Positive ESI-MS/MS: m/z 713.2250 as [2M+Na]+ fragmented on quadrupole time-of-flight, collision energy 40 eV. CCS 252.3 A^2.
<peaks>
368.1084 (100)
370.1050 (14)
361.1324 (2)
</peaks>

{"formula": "C14H23N3O3S2"}
